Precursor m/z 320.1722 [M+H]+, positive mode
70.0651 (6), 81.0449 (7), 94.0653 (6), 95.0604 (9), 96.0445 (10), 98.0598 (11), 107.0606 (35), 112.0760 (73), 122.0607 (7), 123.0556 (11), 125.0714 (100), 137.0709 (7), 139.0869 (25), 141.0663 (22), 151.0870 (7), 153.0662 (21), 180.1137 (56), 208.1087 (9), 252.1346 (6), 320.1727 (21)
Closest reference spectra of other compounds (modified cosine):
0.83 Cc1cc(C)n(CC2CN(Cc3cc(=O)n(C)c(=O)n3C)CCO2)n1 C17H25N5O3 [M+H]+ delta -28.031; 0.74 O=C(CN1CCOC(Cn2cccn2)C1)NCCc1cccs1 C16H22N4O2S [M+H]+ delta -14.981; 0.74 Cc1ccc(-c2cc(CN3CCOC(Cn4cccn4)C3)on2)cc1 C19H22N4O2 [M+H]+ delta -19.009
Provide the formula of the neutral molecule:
C15H21N5O3
Assigned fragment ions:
180.1137 C9H14N3O+; 139.0869 C7H11N2O+; 125.0714 C6H9N2O+; 112.0760 C6H10NO+; 107.0606 C6H7N2+
Proposed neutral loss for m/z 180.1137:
C6H8N2O2
Annotated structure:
Cn1c(CN2CCOC(Cn3cccn3)C2)cc(=O)n(C)c1=O
MS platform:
Bruker timsTOF Pro 2
Collision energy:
40 eV
CCS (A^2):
169.1
